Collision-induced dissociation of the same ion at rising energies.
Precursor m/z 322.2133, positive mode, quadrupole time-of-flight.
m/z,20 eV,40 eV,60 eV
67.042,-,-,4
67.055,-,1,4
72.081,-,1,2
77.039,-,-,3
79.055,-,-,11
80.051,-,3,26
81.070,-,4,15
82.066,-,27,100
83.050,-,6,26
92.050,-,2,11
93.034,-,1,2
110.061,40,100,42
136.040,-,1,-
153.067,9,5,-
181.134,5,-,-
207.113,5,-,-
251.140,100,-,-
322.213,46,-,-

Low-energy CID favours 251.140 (C13H19N2O3+), whereas high-energy CID favours 82.066 (C5H8N+).
Q: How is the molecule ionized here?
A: [M+H]+
Q: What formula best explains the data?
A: C17H27N3O3
Q: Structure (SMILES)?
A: O=C(NCC(c1ccco1)N1CCCC1)NC1CCC(O)CC1
